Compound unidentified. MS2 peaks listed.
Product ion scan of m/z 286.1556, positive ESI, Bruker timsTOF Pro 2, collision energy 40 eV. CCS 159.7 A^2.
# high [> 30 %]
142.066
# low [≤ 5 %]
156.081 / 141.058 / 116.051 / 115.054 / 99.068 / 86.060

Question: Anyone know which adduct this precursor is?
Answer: [M+H]+
Question: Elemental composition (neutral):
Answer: C16H19N3O2
Question: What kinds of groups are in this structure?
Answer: amide, tertiary amine, benzene ring, pyridine, morpholine
Question: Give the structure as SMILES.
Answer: CC1OCCN(Cc2cccc3cccnc23)C1C(N)=O
